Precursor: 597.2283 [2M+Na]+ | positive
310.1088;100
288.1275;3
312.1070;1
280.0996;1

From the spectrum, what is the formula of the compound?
C13H21NO4S
Which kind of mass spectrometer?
Bruker timsTOF Pro 2
Collision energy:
60 eV
Collision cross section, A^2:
223.2
